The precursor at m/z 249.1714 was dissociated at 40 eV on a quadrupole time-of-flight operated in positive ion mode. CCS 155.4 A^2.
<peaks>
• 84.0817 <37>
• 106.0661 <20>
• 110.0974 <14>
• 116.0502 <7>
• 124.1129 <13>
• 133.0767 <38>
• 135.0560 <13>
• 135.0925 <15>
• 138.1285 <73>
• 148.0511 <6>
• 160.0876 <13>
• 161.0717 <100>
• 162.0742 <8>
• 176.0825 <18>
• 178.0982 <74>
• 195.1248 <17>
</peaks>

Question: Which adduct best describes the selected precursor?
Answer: [M+H]+
Question: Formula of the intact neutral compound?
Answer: C13H20N4O
Question: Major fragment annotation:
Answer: 195.1248 C9H15N4O+, 178.0982 C9H12N3O+, 176.0825 C9H10N3O+, 161.0717 C9H9N2O+, 138.1285 C9H16N+, 133.0767 C8H9N2+, 106.0661 C7H8N+, 84.0817 C5H10N+
Question: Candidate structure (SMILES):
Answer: NC(=O)c1cn[nH]c1C1CCCCN1CC1CC1
